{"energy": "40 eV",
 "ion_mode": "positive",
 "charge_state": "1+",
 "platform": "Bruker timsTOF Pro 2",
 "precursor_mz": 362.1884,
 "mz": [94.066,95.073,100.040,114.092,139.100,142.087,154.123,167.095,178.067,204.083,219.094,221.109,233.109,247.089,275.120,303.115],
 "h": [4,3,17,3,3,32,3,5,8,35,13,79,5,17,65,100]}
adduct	[M+H]+
formula	C19H24FN3O3
smiles	CCCNC(=O)CCC(=O)N1CCC(c2noc3cc(F)ccc23)CC1
name	4-[4-(6-fluoro-1,2-benzoxazol-3-yl)piperidin-1-yl]-4-oxo-N-propylbutanamide
